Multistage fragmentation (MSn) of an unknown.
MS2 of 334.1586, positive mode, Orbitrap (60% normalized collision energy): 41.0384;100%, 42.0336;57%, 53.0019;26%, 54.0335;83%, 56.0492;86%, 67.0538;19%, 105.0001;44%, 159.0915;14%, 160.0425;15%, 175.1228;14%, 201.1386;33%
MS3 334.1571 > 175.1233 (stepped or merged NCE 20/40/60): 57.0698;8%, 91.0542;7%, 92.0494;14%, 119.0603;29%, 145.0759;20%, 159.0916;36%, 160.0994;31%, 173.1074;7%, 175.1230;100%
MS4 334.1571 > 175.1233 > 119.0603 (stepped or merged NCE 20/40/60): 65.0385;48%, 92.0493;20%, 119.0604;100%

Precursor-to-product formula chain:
C17H24N3O2S+ -(C6H9NO2S)-> C11H15N2+ -(C4H8)-> C7H7N2+
Question: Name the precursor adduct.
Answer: [M+H]+
Question: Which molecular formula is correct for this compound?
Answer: C17H23N3O2S
Question: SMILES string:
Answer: CC(C)(C)c1nc2ccccc2n1C1CN(S(=O)(=O)C2CC2)C1
Question: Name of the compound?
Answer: 2-tert-butyl-1-[1-(cyclopropanesulfonyl)azetidin-3-yl]-1H-1,3-benzodiazole
